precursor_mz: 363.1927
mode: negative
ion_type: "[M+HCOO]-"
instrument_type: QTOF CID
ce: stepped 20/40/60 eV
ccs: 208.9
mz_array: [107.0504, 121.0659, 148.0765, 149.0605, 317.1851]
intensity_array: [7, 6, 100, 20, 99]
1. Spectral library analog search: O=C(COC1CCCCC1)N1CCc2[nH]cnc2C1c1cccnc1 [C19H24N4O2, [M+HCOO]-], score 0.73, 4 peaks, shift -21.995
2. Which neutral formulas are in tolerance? C18H26N2O3 (+0.5 ppm), C15H27FN2O4 (-3.1 ppm), C18H26F4 (-8.1 ppm), C14H22N8O (+8.9 ppm); 16 CHNOPSFCl formulas within 10 ppm
3. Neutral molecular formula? C18H26N2O3
4. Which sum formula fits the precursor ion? C19H27N2O5-
5. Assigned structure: C1C(CCNC(=O)NC2COc3ccccc3C2)CC1OCC
